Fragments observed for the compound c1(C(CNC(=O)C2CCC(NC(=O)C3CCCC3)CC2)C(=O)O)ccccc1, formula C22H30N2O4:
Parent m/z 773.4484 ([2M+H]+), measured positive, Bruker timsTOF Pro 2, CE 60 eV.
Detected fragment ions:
S (> 30 %): 126.0919	273.1602	291.1715	387.2292. M (5–30 %): 131.0510	166.0867	221.1652	222.1493	244.1389	274.1430	274.1588. W (≤ 5 %): 69.0711.
CCS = 277.2
